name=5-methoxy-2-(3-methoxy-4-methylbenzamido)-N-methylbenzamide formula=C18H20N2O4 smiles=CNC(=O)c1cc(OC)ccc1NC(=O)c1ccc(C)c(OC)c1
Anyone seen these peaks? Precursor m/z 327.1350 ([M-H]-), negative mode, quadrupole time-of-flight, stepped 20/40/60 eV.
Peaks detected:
mz,intensity,formula
327.136,100,C18H19N2O4-
312.111,57,C17H16N2O4-
293.093,30,C17H13N2O3-
294.100,22,C17H14N2O3-
191.046,18,C9H7N2O3-
279.077,15,C16H11N2O3-
134.025,14,
239.058,14,
Collision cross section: 184.1
